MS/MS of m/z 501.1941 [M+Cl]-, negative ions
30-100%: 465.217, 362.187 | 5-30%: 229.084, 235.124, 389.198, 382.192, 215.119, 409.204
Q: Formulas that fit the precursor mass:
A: C23H27FN8O2 (+1.3 ppm), C19H36Cl2F4N4 (-1.3 ppm), C22H31FN4O6 (+4.2 ppm), C18H33F2N6O4P (-4.7 ppm); 92 CHNOPSFCl formulas within 5 ppm
Q: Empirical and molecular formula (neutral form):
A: C23H27FN8O2
Q: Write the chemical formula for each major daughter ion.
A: 465.217 C23H26FN8O2-, 229.084 C10H9N6O-, 215.119 C13H15N2O-
Q: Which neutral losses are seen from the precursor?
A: ClH (hydrogen chloride) to 465.217
Q: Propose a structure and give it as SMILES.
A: O=C(Nc1ccc(F)c(NC(=O)C2CCCCC2)c1)C1CCN(c2ccc3nnnn3n2)CC1
Q: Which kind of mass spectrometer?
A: Orbitrap ID-X
Q: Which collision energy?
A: NCE 30%
